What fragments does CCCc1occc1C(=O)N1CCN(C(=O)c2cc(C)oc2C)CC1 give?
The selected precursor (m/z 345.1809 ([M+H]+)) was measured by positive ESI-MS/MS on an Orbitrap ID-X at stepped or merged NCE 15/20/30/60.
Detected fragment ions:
LARGE (> 30 %)	123.0436 [C7H7O2+]; 137.0594 [C8H9O2+]
MEDIUM (5–30 %)	43.0178; 53.0384 [C4H5+]; 81.0332 [C5H5O+]; 81.0695 [C6H9+]; 91.0539 [C7H7+]; 345.1811 [C19H25N2O4+]
